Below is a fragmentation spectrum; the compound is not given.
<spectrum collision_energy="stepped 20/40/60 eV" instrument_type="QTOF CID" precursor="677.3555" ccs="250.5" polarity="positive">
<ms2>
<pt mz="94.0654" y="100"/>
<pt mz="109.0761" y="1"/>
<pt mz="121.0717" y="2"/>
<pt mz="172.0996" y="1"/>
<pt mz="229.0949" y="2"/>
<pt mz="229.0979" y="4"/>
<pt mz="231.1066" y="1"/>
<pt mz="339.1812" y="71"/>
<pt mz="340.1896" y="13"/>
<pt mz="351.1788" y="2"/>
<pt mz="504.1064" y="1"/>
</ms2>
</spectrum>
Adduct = [2M+H]+
Formula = C19H22N4O2
Rdbe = 11
Groups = amide; benzene ring; imidazole
Smiles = Cn1cccc1CNC(=O)c1ccc2c(c1)[nH]c(=O)n2C1CCCC1
